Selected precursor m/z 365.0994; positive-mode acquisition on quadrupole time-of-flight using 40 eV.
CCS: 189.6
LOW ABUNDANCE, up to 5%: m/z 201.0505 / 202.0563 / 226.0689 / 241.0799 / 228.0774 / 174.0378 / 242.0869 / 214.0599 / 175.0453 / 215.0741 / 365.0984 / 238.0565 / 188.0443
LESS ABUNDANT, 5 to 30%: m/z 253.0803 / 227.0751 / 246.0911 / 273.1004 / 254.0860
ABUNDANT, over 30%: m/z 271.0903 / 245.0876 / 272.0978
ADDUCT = [M+H]+
CANDIDATE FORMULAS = C17H18ClFN4S (-1.0 ppm), C17H20N2O3S2 (+1.6 ppm), C11H18Cl2N8O2 (-2.3 ppm), C16H23Cl2FN2S (-6.0 ppm); 137 CHNOPSFCl formulas within 10 ppm
FORMULA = C17H20N2O3S2
SMILES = CCS(=O)(=O)N1CCc2cc(-c3csc(C4CCCO4)n3)ccc21
NAME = 1-(ethanesulfonyl)-5-[2-(oxolan-2-yl)-1,3-thiazol-4-yl]-2,3-dihydro-1H-indole
